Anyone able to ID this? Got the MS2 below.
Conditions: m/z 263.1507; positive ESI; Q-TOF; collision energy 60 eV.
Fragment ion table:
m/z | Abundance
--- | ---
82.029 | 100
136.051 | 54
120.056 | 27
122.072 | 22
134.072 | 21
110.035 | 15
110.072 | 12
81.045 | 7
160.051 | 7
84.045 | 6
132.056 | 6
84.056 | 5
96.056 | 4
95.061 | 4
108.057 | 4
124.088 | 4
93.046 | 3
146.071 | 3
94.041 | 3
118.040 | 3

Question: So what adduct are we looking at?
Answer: [M+H]+
Question: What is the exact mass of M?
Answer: 262.1430
Question: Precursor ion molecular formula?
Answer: C13H19N4O2+
Question: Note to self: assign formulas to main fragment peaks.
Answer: 134.072 C7H8N3+; 132.056 C7H6N3+; 122.072 C6H8N3+; 120.056 C6H6N3+; 110.035 C4H4N3O+; 84.045 C4H6NO+; 82.029 C4H4NO+; 81.045 C4H5N2+
Question: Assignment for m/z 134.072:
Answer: C7H8N3+
Question: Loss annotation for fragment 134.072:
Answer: C6H11NO2
Question: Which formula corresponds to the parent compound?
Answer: C13H18N4O2
Question: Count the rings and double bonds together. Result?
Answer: 7
Question: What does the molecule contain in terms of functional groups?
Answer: amide, pyrazole
Question: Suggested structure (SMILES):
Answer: CCC(CC)c1cc(NC(=O)c2cc(C)no2)[nH]n1
Question: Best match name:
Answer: 3-methyl-N-[3-(pentan-3-yl)-1H-pyrazol-5-yl]-1,2-oxazole-5-carboxamide
